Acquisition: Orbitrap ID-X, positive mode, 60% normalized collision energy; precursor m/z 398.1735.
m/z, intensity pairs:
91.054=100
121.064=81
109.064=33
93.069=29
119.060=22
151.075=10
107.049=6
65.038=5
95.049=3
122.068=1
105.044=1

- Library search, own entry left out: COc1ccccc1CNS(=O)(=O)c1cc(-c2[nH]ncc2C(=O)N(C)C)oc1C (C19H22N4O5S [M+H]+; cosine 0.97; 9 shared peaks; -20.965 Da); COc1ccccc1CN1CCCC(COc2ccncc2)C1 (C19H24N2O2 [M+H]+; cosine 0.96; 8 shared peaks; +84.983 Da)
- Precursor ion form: [M+H]+
- Best-fit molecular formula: C26H23NO3
- To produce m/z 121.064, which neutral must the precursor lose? C18H15NO2
- What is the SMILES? COc1ccccc1Cn1cc(C(=O)c2ccc(C)c(C)c2)c(=O)c2ccccc21
